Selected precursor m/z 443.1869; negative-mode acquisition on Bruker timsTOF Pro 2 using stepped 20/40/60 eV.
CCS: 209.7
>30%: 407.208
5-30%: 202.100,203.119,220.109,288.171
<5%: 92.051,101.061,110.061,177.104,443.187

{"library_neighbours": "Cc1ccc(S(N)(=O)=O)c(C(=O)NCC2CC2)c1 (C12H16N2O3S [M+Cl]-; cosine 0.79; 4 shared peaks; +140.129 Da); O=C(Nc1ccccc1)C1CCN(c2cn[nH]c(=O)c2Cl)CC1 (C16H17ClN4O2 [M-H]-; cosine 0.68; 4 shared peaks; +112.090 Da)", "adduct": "[M+Cl]-", "neutral_mass": "408.2161", "formula": "C23H28N4O3", "fragments": "407.208 C23H27N4O3-; 288.171 C16H22N3O2-; 220.109 C11H14N3O2-; 203.119 C12H15N2O-; 177.104 C10H13N2O-", "rdbe": "12", "smiles": "c1cc(NC(=O)C(C)(C)C)c(C(=O)N2CCC(C(=O)Nc3ccccc3)CC2)cn1", "name": "1-[4-(2,2-dimethylpropanamido)pyridine-3-carbonyl]-N-phenylpiperidine-4-carboxamide"}
